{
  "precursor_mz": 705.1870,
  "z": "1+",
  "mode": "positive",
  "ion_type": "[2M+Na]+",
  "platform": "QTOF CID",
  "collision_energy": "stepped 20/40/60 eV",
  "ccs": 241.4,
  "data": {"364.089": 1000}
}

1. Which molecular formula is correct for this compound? C15H14F3N3O3
